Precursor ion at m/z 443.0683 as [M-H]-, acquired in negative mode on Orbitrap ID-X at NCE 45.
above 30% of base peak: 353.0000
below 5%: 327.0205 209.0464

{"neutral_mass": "444.0756", "candidate_formulas": "C21H18Cl2N4O3 (0.0 ppm), C18H21ClN2O7S (-0.5 ppm), C13H21ClF4N2O6S (+2.4 ppm); 181 CHNOPSFCl formulas within 5 ppm", "formula": "C21H18Cl2N4O3", "smiles": "c1cccc2nc3c(nc12)c(C(=O)OC(C)COC)c(N)n3-c1cc(Cl)cc(Cl)c1"}
